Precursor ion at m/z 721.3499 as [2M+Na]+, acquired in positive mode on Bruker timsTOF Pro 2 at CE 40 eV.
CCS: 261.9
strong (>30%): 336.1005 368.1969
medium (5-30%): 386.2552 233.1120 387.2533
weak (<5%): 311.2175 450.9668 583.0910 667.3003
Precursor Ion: C42H46N6NaO4+
Formula: C21H23N3O2
Rdbe: 12
Name: 3-[(2-oxo-2,3-dihydro-1H-indol-5-yl)methyl]-1-{6,7,8,9-tetrahydro-5H-benzo[7]annulen-5-yl}urea
Smiles: O=C1Cc2cc(CNC(=O)NC3CCCCc4ccccc43)ccc2N1
